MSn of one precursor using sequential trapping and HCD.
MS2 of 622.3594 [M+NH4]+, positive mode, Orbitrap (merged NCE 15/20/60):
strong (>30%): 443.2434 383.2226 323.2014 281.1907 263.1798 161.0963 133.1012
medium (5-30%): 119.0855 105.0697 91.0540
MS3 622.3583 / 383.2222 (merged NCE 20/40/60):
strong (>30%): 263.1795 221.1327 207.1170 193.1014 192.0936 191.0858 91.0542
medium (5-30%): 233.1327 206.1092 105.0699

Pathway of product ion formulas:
C33H52NO10+, minus C9H21NO6 gives C24H31O4+
1. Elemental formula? C33H48O10
2. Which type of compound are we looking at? Diterpenoids
3. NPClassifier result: Terpenoids / Diterpenoids
4. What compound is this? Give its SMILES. C=C1C(OC(C)=O)CCC2(C)C(OC(C)=O)C(OC(C)=O)C3=C(C)CC(OC(=O)C(C)CC)C(C(OC(C)=O)C12)C3(C)C
